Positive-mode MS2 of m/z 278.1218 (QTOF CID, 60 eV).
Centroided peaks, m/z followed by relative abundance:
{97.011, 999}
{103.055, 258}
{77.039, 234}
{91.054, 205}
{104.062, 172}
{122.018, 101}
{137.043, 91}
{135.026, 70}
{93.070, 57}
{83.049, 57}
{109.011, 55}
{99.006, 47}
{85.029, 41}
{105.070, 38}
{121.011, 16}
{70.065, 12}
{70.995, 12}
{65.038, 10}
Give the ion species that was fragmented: [M+H-H2O]+
Elemental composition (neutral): C15H21NO3S
Propose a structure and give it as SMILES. CC(C)(CC(=O)O)CC(=O)N1CCCC1c1cccs1
Name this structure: 3,3-dimethyl-5-oxo-5-[2-(thiophen-2-yl)pyrrolidin-1-yl]pentanoic acid
